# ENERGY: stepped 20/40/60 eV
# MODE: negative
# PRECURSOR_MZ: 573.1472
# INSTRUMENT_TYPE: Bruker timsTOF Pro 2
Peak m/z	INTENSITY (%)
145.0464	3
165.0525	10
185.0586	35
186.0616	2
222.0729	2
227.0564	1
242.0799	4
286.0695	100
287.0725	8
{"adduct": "[2M-H]-", "formula": "C13H12F3NO3", "fragments": "286.0695 C13H11F3NO3-; 242.0799 C12H11F3NO-; 185.0586 C10H8F3-; 165.0525 C10H7F2-", "smiles": "CN1C(=O)CC(C(=O)O)C1c1ccc(C(F)(F)F)cc1"}
